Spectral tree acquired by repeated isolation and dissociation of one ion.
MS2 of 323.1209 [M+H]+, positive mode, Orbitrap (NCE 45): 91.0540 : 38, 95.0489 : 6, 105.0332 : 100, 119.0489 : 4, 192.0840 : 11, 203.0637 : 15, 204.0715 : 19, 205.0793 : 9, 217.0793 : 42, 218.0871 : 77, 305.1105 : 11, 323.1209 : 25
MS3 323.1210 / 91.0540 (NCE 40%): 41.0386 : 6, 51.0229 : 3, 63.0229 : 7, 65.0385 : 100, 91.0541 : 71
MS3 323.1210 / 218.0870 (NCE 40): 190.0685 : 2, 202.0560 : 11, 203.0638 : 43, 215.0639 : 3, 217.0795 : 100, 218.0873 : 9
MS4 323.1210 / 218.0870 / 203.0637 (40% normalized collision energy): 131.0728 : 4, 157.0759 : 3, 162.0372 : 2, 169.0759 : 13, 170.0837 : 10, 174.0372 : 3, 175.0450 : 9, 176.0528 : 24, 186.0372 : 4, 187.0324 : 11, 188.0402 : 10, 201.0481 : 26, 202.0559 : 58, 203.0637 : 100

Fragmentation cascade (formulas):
C19H19N2OS+, minus C12H12N2OS gives C7H7+
C19H19N2OS+, minus C7H5O gives C12H14N2S+, minus CH3 gives C11H11N2S+
1. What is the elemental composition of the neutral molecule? C19H18N2OS
2. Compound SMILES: Cc1nc(SCC(=O)c2ccccc2)c(C#N)c2c1CCCC2
